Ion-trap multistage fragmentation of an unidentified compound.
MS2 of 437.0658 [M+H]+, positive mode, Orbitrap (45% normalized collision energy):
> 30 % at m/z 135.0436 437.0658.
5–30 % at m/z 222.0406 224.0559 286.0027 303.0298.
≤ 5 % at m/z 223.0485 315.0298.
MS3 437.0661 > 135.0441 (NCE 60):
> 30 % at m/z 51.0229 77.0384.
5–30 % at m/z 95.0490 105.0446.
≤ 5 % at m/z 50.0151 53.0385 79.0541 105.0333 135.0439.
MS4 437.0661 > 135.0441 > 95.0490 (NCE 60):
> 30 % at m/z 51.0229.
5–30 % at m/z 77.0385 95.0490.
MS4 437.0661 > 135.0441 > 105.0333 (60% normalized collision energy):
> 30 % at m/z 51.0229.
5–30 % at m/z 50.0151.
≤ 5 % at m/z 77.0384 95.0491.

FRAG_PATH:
C19H21N2O4S3+ -(C11H14N2O2S3)-> C8H7O2+ -(C2O)-> C6H7O+
C19H21N2O4S3+ -(C11H14N2O2S3)-> C8H7O2+ -(CH2O)-> C7H5O+
{"formula": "C19H20N2O4S3", "smiles": "CC(C)(C)c1csc(-c2csc(S(=O)(=O)NCc3ccc4c(c3)OCO4)c2)n1", "name": "N-[(2H-1,3-BENZODIOXOL-5-YL)METHYL]-4-(4-TERT-BUTYL-1,3-THIAZOL-2-YL)THIOPHENE-2-SULFONAMIDE"}
